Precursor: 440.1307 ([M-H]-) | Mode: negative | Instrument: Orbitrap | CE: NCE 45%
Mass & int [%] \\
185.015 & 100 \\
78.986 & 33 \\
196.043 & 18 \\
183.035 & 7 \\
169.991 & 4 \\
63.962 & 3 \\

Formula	C19H27N3O5S2
Fragments	196.043 C9H10NO2S-; 185.015 C7H7NO3S-; 78.986 CH3O2S-
Rdbe	8
Class	Benzenoids > Benzene and substituted derivatives > Sulfanilides
Smiles	CN(CCOc1ccc(NS(C)(=O)=O)cc1)CCc1ccc(NS(C)(=O)=O)cc1
Name	Dofetilide
